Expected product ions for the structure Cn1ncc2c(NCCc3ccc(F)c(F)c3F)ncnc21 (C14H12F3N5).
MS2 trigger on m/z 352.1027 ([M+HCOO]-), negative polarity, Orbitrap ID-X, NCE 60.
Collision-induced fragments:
#M/Z,Relative intensity,Annotation
44.9977,288,
105.0143,48,C7H2F-
121.0517,45,C5H5N4-
125.0206,32,C7H3F2-
145.0268,1000,C7H4F3-
148.0627,145,C6H6N5-
212.0630,27,
223.0428,144,
224.0507,747,
